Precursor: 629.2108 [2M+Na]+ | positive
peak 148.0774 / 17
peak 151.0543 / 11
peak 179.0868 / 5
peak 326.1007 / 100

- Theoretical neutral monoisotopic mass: 303.1107
- Elemental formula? C16H17NO5
- Fragment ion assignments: 326.1007 C16H17NNaO5+, 148.0774 C9H10NO+
- Functional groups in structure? amide; alcohol; benzene ring; pyrrolidine; furan
- Enter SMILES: O=C(c1ccc(Oc2ccccc2)o1)N1CC(O)CC1CO
- Instrument: Bruker timsTOF Pro 2
- Which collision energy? 60 eV
- Collision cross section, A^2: 238.8
